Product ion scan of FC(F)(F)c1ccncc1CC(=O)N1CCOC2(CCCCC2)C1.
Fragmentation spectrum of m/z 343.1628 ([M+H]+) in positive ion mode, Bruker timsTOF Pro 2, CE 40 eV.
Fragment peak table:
# Peak m/z;rel. int.
95.0864;683
156.1393;594
160.0378;620
162.0531;179
188.0328;999
232.0599;276
249.0854;250
343.1639;207
Collision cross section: 181.4
